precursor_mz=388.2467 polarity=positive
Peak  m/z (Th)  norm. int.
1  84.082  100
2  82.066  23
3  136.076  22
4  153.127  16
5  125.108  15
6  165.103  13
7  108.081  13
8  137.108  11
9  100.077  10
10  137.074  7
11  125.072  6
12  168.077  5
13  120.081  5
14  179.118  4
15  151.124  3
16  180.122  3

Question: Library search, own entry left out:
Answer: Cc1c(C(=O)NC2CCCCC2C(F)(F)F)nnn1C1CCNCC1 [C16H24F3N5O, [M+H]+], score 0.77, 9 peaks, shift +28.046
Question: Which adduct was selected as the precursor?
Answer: [M+H]+
Question: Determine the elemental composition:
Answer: C19H29N7O2
Question: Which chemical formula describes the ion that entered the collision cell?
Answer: C19H30N7O2+
Question: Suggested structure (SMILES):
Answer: Cc1c(C(=O)NC(C)c2nc(C3CCCCC3)no2)nnn1C1CCNCC1
Question: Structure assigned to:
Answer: N-[1-(3-cyclohexyl-1,2,4-oxadiazol-5-yl)ethyl]-5-methyl-1-(piperidin-4-yl)-1H-1,2,3-triazole-4-carboxamide
Question: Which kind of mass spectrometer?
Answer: Bruker timsTOF Pro 2
Question: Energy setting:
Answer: 40 eV
Question: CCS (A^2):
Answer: 216.3
